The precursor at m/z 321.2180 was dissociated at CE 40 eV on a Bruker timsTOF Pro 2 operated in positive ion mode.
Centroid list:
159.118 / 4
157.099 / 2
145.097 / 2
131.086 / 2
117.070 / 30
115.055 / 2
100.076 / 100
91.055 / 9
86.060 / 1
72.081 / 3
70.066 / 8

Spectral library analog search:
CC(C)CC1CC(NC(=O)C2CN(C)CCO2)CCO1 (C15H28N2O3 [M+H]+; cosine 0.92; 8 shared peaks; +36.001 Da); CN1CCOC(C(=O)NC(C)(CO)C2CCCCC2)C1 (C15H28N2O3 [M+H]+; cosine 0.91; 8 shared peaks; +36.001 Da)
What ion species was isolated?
[M+H]+
Deduce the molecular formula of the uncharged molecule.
C18H28N2O3
Elemental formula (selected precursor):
C18H29N2O3+
Major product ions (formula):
117.070 C9H9+, 100.076 C5H10NO+, 91.055 C7H7+
List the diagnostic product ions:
100.076 = methylene-morpholinium, 91.055 = benzyl/tropylium
Structural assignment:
CC(O)C(C)(CNC(=O)C1CN(C)CCO1)Cc1ccccc1
Identity:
N-(2-benzyl-3-hydroxy-2-methylbutyl)-4-methylmorpholine-2-carboxamide
